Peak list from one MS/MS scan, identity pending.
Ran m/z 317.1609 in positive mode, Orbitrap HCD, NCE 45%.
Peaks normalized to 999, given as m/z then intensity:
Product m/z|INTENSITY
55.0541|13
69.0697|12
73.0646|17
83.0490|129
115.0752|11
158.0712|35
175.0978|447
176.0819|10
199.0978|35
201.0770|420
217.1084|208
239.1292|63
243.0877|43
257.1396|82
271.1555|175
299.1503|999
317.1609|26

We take [M+H]+, so the intact neutral weighs 317.1609 - 1.0073 = 316.1536 Da.
19 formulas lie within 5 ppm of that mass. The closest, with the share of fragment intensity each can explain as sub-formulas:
C16H20N4O3 +0.3 ppm, 100%
C8H22ClFN8O2 -0.6 ppm, 73%
C16H28O2S2 +1.7 ppm, 78%
C12H24F3N2O2P +2.8 ppm, 78%
C10H21N8O2P +3.5 ppm, 83%
The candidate C16H20N4O3 wins on explained fragment intensity; error +0.3 ppm, RDBE 9.
Formulas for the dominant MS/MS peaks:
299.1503 C16H19N4O2+, loss of water (H2O)
271.1555 C15H19N4O+, loss of formic acid (or H2O + CO) (CH2O2)
257.1396 C14H17N4O+, loss of acetic acid (C2H4O2)
239.1292 C14H15N4+, loss of C2H6O3
217.1084 C11H13N4O+, loss of C5H8O2
201.0770 C10H9N4O+, loss of C6H12O2
199.0978 C11H11N4+, loss of C5H10O3
175.0978 C9H11N4+, loss of C7H10O3
83.0490 C5H7O+, loss of C11H14N4O2
Confirmed: C(=O)(O)CC(C)(C)CC(=O)Nc1cccc(-c2nncn2C)c1 (C16H20N4O3).
